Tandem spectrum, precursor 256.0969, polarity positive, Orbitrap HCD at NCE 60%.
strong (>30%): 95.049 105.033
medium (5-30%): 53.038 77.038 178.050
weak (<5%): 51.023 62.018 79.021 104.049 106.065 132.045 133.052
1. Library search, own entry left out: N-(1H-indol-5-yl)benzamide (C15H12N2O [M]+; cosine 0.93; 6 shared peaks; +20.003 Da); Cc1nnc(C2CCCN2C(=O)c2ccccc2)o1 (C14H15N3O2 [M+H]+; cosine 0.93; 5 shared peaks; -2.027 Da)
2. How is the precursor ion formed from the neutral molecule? [M+H]+
3. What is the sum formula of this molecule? C15H13NO3
4. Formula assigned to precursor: C15H14NO3+
5. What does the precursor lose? C6H6 (benzene) to 178.050
6. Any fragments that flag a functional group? 105.033 = benzoyl, 77.038 = phenyl
7. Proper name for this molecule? Ketorolac
8. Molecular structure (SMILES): O=C(c1ccccc1)c1ccc2n1CCC2C(=O)O
